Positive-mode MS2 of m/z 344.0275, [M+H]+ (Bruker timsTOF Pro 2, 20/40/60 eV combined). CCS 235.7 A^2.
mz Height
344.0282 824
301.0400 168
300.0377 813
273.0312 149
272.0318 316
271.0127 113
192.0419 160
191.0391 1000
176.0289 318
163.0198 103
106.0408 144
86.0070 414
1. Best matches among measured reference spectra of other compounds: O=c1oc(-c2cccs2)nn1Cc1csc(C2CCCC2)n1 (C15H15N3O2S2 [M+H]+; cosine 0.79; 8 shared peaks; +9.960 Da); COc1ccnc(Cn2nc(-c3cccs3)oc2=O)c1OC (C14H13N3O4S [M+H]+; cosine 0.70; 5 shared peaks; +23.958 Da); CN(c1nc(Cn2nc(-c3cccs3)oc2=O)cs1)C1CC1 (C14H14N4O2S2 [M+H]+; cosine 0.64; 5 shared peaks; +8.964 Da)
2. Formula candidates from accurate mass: C13H9Cl2F2N5 (-0.2 ppm), C14H9N5O2S2 (+1.3 ppm), C9H12F6NO2PS (-8.3 ppm), C13H8ClF2N3O4 (+9.0 ppm); 116 CHNOPSFCl formulas within 10 ppm
3. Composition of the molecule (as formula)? C14H9N5O2S2
4. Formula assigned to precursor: C14H10N5O2S2+
5. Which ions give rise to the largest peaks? 300.0377 C13H10N5S2+; 176.0289 C8H6N3S+; 86.0070 C3H4NS+
6. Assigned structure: O=c1oc(-c2cccs2)nn1Cc1csc(-c2ncccn2)n1
7. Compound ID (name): 3-{[2-(pyrimidin-2-yl)-1,3-thiazol-4-yl]methyl}-5-(thiophen-2-yl)-2,3-dihydro-1,3,4-oxadiazol-2-one
